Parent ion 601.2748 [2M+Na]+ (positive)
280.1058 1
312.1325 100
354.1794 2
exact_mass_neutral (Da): 289.1426. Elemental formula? C15H19N3O3. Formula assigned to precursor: C30H38N6NaO6+. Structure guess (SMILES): n1(CC(=O)NC)ccc2ccc(NC(=O)CCOC)cc21. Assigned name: 3-methoxy-N-{1-[(methylcarbamoyl)methyl]-1H-indol-6-yl}propanamide. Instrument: Bruker timsTOF Pro 2. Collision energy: 60 eV. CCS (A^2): 236.2.
